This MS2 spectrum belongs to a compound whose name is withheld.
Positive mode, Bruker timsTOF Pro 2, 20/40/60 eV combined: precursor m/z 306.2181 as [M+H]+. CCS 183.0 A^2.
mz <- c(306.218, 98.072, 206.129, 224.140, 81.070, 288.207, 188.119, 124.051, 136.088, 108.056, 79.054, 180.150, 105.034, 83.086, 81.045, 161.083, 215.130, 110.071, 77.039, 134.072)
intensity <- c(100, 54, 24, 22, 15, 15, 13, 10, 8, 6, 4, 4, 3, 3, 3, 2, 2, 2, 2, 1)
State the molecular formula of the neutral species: C17H27N3O2. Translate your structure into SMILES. Cc1cc(NC(=O)C2CCC(O)CC2)nn1C1CCCCC1.
